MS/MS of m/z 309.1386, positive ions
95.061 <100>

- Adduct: [M+H]+
- If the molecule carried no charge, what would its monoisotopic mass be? 308.1307
- Assigned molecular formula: C14H20N4O2S
- Give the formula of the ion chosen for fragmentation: C14H21N4O2S+
- Formula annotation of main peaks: 95.061 C5H7N2+
- RDB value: 7
- Report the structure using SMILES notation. CN(C)S(=O)(=O)c1ccccc1CNCc1cnn(C)c1
- Which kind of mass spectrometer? Bruker timsTOF Pro 2
- Energy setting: 60 eV
- CCS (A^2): 170.8
